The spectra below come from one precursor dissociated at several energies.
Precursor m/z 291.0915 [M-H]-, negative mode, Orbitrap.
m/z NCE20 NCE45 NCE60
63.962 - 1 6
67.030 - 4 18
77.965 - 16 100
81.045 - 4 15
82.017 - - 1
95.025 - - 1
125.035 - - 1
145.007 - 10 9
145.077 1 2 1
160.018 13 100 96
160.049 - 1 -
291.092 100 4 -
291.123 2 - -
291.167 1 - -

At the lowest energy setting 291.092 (C13H15N4O2S-) is the base peak; at the highest, 77.965 (NO2S-) is.
FRAGMENTS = 160.018 C4H6N3O2S-; 145.007 C4H5N2O2S-; 81.045 C4H5N2-; 77.965 NO2S-; 67.030 C3H3N2-
FORMULA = C13H16N4O2S
SMILES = Cn1cnc(S(=O)(=O)NC2Cc3ccccc3C2N)c1
